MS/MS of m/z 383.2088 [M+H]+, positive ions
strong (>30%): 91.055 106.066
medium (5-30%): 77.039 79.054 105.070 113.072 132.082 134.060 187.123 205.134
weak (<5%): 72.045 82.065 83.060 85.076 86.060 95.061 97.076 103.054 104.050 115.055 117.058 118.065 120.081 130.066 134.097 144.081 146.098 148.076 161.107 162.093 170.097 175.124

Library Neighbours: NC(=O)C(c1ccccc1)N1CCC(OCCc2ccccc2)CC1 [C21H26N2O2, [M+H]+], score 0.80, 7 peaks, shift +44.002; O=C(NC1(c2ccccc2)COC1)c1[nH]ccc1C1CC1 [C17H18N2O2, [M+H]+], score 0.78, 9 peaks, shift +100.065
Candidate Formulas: C16H29F3N4OS (+0.3 ppm), C21H26N4O3 (+2.7 ppm), C18H30ClF3N2O (+4.3 ppm), C17H32ClFN2O4 (-5.1 ppm), C14H31FN6OS2 (+8.0 ppm); 59 CHNOPSFCl formulas within 10 ppm
Formula: C21H26N4O3
Fragments: 134.060 C8H8NO+; 132.082 C9H10N+; 106.066 C7H8N+; 91.055 C7H7+; 79.054 C6H7+
Smiles: NC(=O)C(c1ccccc1)N1CCN(C(C(N)=O)c2ccccc2)CC(O)C1
Instrument: Bruker timsTOF Pro 2
Collision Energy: 60 eV
Ccs: 187.4
